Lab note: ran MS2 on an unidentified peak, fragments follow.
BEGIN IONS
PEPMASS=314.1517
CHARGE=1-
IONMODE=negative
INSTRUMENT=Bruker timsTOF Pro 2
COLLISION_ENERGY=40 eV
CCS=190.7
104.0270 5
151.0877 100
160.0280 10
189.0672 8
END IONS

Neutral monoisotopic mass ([M-H]-): 314.1517 + 1.0073 = 315.1590 Da
Within 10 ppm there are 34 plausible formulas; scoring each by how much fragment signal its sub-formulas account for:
C17H21N3O3 +2.2 ppm, 100%
C15H26NO4P -3.1 ppm, 100%
C16H26ClNO3 -3.6 ppm, 100%
C12H22ClN7O +4.9 ppm, 100%
Parsimony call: C17H21N3O3 (+2.2 ppm, RDBE 9) beats C15H26NO4P, which covers the fragments equally but needs more heteroatom kinds.
Can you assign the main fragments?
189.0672 C10H9N2O2-, loss of C7H11NO
160.0280 C8H4N2O2-, loss of C9H16NO
104.0270 C5H2N3-, loss of C12H18O3
Structural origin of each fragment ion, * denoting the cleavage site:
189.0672 *c1nnc(-c2ccc(OCC)cc2)o1
160.0280 *Oc1ccc(-c2nnc(*)o2)cc1
Annotated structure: N-[5-(4-ethoxyphenyl)-1,3,4-oxadiazol-2-yl]cyclohexanecarboxamide (C17H21N3O3), CCOc1ccc(-c2nnc(NC(=O)C3CCCCC3)o2)cc1
